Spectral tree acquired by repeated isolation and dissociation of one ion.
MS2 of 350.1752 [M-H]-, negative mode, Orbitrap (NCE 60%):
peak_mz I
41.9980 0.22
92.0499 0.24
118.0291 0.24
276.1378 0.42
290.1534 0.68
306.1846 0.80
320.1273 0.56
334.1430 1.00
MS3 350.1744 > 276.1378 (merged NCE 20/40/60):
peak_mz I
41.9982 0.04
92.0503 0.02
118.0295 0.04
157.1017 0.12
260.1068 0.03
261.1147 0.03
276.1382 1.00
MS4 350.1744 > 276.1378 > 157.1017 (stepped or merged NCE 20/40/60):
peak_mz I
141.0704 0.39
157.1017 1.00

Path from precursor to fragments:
C22H24NO3- -(C3H6O2)-> C19H18NO- -(C7H5NO)-> C12H13-
formula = C22H25NO3
class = Benzenoids > Benzene and substituted derivatives > Anilides
smiles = CC1(C)CCC(C)(C)c2cc(C(=O)Nc3ccc(C(=O)O)cc3)ccc21
name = 4-{[(5,5,8,8-Tetramethyl-5,6,7,8-tetrahydronaphthalen-2-yl)carbonyl]amino}benzoic acid
